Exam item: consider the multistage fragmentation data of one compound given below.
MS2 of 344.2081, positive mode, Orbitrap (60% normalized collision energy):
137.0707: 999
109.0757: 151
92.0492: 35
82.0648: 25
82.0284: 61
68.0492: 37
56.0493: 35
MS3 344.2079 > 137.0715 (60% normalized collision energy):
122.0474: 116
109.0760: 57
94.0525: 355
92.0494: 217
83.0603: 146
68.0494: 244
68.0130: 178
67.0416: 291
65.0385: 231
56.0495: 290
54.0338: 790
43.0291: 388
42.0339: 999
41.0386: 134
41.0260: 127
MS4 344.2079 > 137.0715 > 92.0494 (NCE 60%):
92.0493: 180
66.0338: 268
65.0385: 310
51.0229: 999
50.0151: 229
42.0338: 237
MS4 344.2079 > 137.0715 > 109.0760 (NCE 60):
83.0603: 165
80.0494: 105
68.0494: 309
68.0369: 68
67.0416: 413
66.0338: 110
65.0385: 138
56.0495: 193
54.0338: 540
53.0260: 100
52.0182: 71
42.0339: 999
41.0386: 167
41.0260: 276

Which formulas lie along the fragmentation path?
C18H26N5O2+ -(C11H17N3O)-> C7H9N2O+ -(CH3NO)-> C6H6N+
C18H26N5O2+ -(C11H17N3O)-> C7H9N2O+ -(CO)-> C6H9N2+
Identify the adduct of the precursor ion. [M+H]+
Elemental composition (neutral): C18H25N5O2
SMILES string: c1(C23CCC2CCN3C(=O)c2cn(C)nc2CC)nnc(C(C)C)o1
